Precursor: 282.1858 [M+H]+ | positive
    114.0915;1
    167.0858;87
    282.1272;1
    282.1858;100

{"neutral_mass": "281.1780", "candidate_formulas": "C19H23NO (+2.0 ppm), C9H21F2N7O (+3.4 ppm), C11H27N3O3S (+4.3 ppm); 6 CHNOPSFCl formulas within 5 ppm", "formula": "C19H23NO", "rdbe": "9", "class": "Benzene and substituted derivatives / Diphenylmethanes", "name": "diphenylpyraline", "smiles": "C1CN(C)CCC1OC(c1ccccc1)c1ccccc1", "instrument": "Orbitrap ID-X", "collision_energy": "NCE 15%"}
